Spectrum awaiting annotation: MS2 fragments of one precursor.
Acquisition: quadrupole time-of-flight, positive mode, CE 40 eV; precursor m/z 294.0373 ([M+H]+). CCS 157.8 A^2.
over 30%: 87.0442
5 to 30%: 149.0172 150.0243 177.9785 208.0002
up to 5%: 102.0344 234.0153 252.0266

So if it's [M+H]+, the molecule itself is 294.0373 - 1.0073 = 293.0300 Da.
Accurate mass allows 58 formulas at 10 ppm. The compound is C12H11N3O2S2 (+2.6 ppm, 9 rings plus double bonds).
Product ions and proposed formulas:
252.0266 C10H10N3OS2+, loss of ketene (C2H2O)
208.0002 C8H6N3S2+, loss of C4H6O2
87.0442 C4H7O2+, loss of C8H5N3S2
All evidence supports C12H11N3O2S2 with the connectivity CC(=O)OCCSc1nnc2sc3ccccc3n12.
